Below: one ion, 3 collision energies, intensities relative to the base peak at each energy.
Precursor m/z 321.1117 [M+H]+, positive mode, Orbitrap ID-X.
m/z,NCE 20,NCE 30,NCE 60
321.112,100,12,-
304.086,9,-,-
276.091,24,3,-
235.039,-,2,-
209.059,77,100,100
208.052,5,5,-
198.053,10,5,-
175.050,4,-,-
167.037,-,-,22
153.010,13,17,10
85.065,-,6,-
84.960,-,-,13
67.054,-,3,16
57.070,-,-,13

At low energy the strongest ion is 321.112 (C15H18ClN4O2+), but at high energy 209.059 (C9H10ClN4+) outgrows it.
{"formula": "C15H17ClN4O2", "name": "N-[3-(2-chlorophenyl)-1-methyl-1H-1,2,4-triazol-5-yl]oxane-4-carboxamide", "smiles": "Cn1nc(-c2ccccc2Cl)nc1NC(=O)C1CCOCC1"}
